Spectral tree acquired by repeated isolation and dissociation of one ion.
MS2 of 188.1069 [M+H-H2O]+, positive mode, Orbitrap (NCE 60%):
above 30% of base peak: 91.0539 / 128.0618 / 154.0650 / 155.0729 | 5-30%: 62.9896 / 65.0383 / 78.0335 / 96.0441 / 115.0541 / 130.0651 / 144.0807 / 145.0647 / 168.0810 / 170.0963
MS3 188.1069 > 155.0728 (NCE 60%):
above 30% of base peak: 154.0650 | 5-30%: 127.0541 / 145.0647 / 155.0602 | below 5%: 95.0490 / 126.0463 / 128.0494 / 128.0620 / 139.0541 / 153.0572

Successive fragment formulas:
C12H14NO+ -(CH5O)-> C11H9N+
Formula: C12H15NO2
Smiles: Cc1ccc(N2CCCC2)c(C(=O)O)c1
Name: 5-methyl-2-(pyrrolidin-1-yl)benzoic acid
